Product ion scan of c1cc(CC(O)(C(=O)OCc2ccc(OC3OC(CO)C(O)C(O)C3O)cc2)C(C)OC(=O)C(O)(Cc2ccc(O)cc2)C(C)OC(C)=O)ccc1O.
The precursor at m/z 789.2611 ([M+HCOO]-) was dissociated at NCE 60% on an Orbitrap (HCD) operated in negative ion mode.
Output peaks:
peak         mass         Relative     ion
1            163.0764     100          C10H11O2-
2            59.0135      53           C2H3O2-
3            134.0372     34           C8H6O2-
4            106.0422     7            C7H6O-
5            107.0500     4            C7H7O-
6            135.0451     3            C8H7O2-
7            145.0657     3            C10H9O-
8            119.0502     3            C8H7O-
9            181.0505     2            C9H9O4-
